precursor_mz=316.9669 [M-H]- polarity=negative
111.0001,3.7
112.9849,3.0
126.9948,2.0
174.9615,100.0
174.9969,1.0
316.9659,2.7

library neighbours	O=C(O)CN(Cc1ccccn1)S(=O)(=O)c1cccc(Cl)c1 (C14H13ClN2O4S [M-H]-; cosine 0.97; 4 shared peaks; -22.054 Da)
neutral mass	317.9745
formula	C10H8Cl2N4O2S
fragments	111.0001 C6H4Cl-
smiles	O=S(=O)(NNc1ccc(Cl)nn1)c1ccc(Cl)cc1
instrument	Orbitrap ID-X
collision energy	NCE 30%
